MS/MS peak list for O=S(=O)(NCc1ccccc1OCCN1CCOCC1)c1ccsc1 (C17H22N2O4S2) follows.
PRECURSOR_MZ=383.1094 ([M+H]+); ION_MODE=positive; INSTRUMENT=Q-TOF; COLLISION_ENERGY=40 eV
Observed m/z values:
84.0812 8
85.0528 9
91.0547 3
98.0609 3
112.0761 70
114.0918 100
135.0814 10
220.1341 47
